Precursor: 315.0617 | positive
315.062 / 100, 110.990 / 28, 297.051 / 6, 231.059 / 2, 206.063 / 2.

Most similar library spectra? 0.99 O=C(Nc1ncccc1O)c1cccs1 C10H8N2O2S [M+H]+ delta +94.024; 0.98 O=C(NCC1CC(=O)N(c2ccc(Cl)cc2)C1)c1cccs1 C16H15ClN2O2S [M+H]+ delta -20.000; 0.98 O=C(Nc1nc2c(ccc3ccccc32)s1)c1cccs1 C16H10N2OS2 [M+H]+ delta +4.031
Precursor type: [M+H]+
Monoisotopic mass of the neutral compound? 314.0548
What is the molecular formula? C16H14N2OS2
Q: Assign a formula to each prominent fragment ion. 297.051 C16H13N2S2+; 110.990 C5H3OS+
Structure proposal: Cc1ccc(C)c(-c2csc(NC(=O)c3cccs3)n2)c1
Instrument: Orbitrap ID-X
Energy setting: 20% (normalized)
